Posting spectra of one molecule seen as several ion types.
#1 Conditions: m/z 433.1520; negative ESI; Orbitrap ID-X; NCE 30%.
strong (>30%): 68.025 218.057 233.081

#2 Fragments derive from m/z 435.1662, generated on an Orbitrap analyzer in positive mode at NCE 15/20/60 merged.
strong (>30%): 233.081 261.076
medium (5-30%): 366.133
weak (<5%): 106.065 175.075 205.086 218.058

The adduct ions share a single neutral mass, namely 434.1593 from 433.1520 as [M-H]-, 434.1589 from 435.1662 as [M+H]+.
- What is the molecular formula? C23H22N4O5
- Key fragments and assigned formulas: from the [M-H]- precursor, 233.081 C13H13O4-; 68.025 C2H2N3-
- Identify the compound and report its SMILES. c1cc(Cn2cncn2)ccc1NC(=O)Cc1c(C)c2c(OC)cc(OC)cc2oc1=O
